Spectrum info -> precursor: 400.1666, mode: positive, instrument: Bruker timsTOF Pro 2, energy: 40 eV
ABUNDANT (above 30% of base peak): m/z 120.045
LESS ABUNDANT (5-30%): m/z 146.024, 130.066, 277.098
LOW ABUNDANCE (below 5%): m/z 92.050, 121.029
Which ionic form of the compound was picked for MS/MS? [M+H]+
Molecular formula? C24H21N3O3
Connectivity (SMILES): COc1ccccc1NC(=O)c1ccc(NC(=O)Cc2c[nH]c3ccccc23)cc1
